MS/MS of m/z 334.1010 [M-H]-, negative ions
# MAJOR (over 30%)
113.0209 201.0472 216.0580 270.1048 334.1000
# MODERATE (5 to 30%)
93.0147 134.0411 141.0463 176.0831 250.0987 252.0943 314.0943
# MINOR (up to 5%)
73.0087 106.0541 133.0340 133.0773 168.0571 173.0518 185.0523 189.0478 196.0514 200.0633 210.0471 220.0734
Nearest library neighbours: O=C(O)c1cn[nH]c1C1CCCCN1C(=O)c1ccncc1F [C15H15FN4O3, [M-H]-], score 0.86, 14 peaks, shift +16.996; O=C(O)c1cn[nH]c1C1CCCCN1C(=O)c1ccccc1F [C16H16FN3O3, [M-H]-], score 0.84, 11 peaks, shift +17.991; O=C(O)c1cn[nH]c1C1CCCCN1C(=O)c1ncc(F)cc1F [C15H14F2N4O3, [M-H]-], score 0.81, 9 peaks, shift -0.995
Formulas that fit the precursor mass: C16H15F2N3O3 (+0.4 ppm), C19H14FN3O2 (+3.8 ppm), C14H15ClFN7 (+6.3 ppm), C12H19F2N5S2 (+9.8 ppm); 71 CHNOPSFCl formulas within 10 ppm
Provide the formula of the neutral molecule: C16H15F2N3O3
Substructures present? carboxylic acid, amide, benzene ring, piperidine, pyrazole, aryl fluoride
Any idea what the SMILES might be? [nH]1ncc(C(=O)O)c1C1CCCCN1C(=O)c1cccc(F)c1F
Instrument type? Bruker timsTOF Pro 2
CE: stepped 20/40/60 eV
Collision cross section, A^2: 169.2
